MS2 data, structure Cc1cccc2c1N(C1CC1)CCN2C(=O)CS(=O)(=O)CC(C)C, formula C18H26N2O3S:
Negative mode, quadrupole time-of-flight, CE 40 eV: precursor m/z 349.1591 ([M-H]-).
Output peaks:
mz,intensity,formula
187.1241,10,C12H15N2-
161.0274,100,C6H9O3S-
106.0665,6,C7H8N-
103.9575,21,C2O3S-
CCS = 186.3
